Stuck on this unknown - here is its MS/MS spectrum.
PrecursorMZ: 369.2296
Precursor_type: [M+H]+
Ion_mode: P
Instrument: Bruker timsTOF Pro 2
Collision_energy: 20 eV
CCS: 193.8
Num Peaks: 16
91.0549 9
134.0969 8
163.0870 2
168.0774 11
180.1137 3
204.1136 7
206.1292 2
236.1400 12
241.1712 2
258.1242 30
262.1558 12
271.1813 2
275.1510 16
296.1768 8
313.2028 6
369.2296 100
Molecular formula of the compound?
C21H28N4O2
Proposed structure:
CCc1nc(C(=O)N2CCN(Cc3ccccc3)C3(CCCCC3)C2)no1
